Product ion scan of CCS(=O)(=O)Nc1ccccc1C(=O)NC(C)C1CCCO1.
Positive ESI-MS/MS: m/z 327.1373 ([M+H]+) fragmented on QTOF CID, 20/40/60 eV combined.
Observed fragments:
92.0269 <0.07>
92.0506 <0.05>
99.0817 <0.18>
110.0068 <0.14>
116.1078 <0.33>
119.0388 <0.13>
120.0455 <0.35>
137.0714 <0.03>
165.9968 <1.00>
212.0386 <0.71>
234.1371 <0.09>
327.1379 <0.64>
